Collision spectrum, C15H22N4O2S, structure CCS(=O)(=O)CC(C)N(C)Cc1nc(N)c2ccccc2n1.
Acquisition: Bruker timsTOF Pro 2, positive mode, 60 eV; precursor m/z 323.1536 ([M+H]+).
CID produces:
102.0343 (15), 119.0608 (88), 129.0451 (100, C8H5N2+), 131.0607 (13, C8H7N2+), 143.0610 (11, C9H7N2+), 146.0717 (74, C8H8N3+), 155.0605 (14, C10H7N2+), 157.0763 (13, C10H9N2+), 158.0719 (37, C9H8N3+), 159.0796 (87), 172.0872 (24, C10H10N3+), 173.0856 (7), 174.1020 (18, C10H12N3+), 184.0860 (8, C11H10N3+), 185.0838 (7, C10H9N4+), 215.1293 (7, C12H15N4+)
CCS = 171.9
